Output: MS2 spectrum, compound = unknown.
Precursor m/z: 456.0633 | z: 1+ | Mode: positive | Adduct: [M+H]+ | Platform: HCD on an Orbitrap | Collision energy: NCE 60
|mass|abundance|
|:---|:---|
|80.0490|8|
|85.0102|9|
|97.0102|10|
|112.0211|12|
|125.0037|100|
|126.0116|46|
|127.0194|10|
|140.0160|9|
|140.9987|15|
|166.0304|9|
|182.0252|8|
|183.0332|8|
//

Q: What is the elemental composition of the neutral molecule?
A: C16H17N5O7S2
Q: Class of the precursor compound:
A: Beta lactams
Q: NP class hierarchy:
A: Amino acids and Peptides / β-lactams
Q: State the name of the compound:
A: cefotaxime
Q: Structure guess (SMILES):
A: CON=C(C(=O)NC1C(=O)N2C(C(=O)O)=C(COC(C)=O)CSC12)c1csc(N)n1
Q: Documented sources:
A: Melodinus khasianus, Melodinus cochinchinensis
